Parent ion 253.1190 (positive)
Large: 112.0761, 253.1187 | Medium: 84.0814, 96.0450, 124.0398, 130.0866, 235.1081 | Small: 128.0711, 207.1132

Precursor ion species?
[M+H]+
Candidate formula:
C12H16N2O4
Fragment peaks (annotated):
130.0866 C6H12NO2+, 124.0398 C6H6NO2+, 112.0761 C6H10NO+, 96.0450 C5H6NO+, 84.0814 C5H10N+
Which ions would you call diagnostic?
84.0814 = tetrahydropyridinium (piperidine type)
What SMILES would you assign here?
N1(C(=O)Cc2cc(C)on2)CCCC(C(=O)O)C1
Name:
1-[2-(5-methyl-1,2-oxazol-3-yl)acetyl]piperidine-3-carboxylic acid
Which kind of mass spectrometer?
Bruker timsTOF Pro 2
Collision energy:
stepped 20/40/60 eV
CCS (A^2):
151.2
